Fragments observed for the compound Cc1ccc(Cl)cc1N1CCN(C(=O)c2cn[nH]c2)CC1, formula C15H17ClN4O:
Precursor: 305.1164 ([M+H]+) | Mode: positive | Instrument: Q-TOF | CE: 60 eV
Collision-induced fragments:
S, > 30 %: m/z 95.0244 [C4H3N2O+]
M, 5–30 %: m/z 117.0580 [C8H7N+] 118.0654 [C8H8N+] 132.0814 [C9H10N+] 133.0888 [C9H11N+] 168.0575 [C9H11ClN+]
W, ≤ 5 %: m/z 152.0265 [C8H7ClN+] 153.0336
CCS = 174.8
